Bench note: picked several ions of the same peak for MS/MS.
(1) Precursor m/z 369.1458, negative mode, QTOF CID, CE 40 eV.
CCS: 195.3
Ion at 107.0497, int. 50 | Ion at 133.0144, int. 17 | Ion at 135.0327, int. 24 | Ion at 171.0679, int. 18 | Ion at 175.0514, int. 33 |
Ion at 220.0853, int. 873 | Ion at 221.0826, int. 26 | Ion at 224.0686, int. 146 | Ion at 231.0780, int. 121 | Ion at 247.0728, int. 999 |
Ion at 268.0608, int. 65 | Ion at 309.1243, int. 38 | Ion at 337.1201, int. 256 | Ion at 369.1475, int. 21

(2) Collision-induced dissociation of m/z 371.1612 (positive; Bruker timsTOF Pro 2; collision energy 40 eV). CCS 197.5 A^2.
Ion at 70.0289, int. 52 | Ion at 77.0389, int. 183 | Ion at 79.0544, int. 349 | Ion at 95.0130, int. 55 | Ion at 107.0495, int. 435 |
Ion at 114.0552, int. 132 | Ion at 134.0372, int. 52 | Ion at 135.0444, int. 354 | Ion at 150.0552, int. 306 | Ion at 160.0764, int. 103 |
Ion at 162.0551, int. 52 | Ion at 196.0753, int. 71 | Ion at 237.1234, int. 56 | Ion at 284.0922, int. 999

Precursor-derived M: 370.1531 from 369.1458 as [M-H]-; 370.1539 from 371.1612 as [M+H]+.
Q: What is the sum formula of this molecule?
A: C20H22N2O5
Q: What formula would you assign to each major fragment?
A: from the [M+H]+ precursor, 284.0922 C16H14NO4+; 150.0552 C8H8NO2+; 135.0444 C8H7O2+; 107.0495 C7H7O+; 79.0544 C6H7+
Q: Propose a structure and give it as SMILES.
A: COc1ccc(C(=O)N2CCOCC2)cc1NC(=O)C1CC1c1ccco1
